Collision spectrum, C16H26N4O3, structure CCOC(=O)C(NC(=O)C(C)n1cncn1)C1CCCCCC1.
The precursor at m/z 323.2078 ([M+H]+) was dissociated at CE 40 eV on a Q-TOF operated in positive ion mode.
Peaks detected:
67.055;287 "C5H7+"
70.041;193 "C2H4N3+"
81.071;168 "C6H9+"
96.056;245 "C4H6N3+"
107.086;188 "C8H11+"
109.102;1000 "C8H13+"
124.112;410 "C8H14N+"
126.128;592 "C8H16N+"
135.081;166 "C9H11O+"
141.077;757 "C5H9N4O+"
152.144;237 "C10H18N+"
